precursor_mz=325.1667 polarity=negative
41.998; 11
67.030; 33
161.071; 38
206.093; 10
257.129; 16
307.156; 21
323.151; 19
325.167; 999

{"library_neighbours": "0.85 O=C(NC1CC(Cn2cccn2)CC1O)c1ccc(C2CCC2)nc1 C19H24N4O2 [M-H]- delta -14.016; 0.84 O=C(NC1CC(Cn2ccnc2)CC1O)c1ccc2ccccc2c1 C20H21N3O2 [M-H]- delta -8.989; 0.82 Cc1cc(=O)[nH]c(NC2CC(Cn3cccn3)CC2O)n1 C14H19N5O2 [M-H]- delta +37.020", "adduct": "[M-H]-", "formula": "C18H22N4O2", "fragments": "161.071 C9H9N2O-; 67.030 C3H3N2-", "rdbe": "10", "smiles": "O=C(NC1CC(Cn2cccn2)CC1O)c1ccnc2c1CCC2", "instrument": "Orbitrap ID-X", "collision_energy": "NCE 20"}
